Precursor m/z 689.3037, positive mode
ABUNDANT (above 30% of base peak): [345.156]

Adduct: [2M+H]+
Formula: C17H20N4O4
Fragments: 345.156 C17H21N4O4+
Instrument: Bruker timsTOF Pro 2
Collision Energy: 20 eV
Ccs: 224.8
